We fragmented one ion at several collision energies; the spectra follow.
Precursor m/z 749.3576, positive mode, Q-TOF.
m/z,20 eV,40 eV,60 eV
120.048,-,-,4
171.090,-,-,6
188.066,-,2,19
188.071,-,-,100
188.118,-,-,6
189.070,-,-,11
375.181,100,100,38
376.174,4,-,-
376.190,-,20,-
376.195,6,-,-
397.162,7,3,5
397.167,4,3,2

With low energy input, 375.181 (C22H23N4O2+) is the prominent product ion; with high energy input, 188.071 (C11H10NO2+) is.
Adduct: [2M+H]+
Fragments: 375.181 C22H23N4O2+; 188.071 C11H10NO2+
Formula: C22H22N4O2
Smiles: O=C(Nc1ccc(C(=O)N2CCCC2c2nc3ccccc3[nH]2)cc1)C1CC1
